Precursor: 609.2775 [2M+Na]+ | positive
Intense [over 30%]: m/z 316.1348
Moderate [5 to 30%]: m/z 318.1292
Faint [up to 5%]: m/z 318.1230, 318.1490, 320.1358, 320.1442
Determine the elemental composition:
C16H23NO2S
Which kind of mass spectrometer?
Bruker timsTOF Pro 2
Energy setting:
20 eV
CCS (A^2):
254.6
